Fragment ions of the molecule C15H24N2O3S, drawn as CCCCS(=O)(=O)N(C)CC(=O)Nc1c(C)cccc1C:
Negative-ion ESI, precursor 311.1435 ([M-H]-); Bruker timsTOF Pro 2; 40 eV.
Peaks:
> 30 %:
120.0821, 173.1087, 191.1191
5–30 %:
130.0668, 143.0735
≤ 5 %:
63.9637, 93.9973, 121.0329, 150.0588, 189.1036
CCS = 172.6
